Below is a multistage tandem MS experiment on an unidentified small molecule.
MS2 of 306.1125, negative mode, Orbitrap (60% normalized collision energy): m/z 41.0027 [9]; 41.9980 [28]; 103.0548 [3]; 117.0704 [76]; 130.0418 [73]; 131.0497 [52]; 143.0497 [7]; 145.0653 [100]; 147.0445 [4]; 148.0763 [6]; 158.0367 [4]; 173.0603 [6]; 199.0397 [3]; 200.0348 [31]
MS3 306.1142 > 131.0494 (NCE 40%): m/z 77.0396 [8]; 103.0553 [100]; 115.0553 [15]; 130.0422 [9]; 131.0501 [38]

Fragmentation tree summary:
C19H16NO3- -(C10H9NO2)-> C9H7O-
Ion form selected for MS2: [M-H]-. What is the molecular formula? C19H17NO3. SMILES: CC(=O)C1=C(O)C(=O)N(Cc2ccccc2)C1c1ccccc1.
